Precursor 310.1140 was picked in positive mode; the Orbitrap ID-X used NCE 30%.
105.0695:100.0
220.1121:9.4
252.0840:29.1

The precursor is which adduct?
[M]+
Anyone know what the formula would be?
C18H18N2OS
PRECURSOR_FORMULA:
C18H18N2OS+
Which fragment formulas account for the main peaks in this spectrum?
252.0840 C16H14NS+, 220.1121 C16H14N+, 105.0695 C8H9+
Please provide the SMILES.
Cc1ccccc1Cn1cc(SCC(N)=O)c2ccccc21
